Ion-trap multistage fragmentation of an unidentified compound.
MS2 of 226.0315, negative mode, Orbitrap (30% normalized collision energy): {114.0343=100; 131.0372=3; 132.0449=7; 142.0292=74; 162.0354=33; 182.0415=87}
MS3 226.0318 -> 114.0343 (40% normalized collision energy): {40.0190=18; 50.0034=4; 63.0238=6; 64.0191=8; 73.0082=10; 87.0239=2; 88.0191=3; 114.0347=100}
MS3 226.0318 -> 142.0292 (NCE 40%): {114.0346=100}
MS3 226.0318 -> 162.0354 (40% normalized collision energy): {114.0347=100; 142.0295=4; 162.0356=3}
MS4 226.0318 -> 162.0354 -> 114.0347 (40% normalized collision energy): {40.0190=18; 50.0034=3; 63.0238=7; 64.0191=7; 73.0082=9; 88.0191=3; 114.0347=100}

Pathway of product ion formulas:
C10H6F2NO3- -(C2H2F2O3)-> C8H4N-
C10H6F2NO3- -(CH2F2O2)-> C9H4NO-
C10H6F2NO3- -(CHFO2)-> C9H5FNO- -(CHFO)-> C8H4N-
adduct: [M-H]-
formula: C10H7F2NO3
name: 4-(difluoromethoxy)-1H-indole-2-carboxylic Acid
smiles: FC(F)Oc1cccc2[nH]c(C(=O)O)cc12
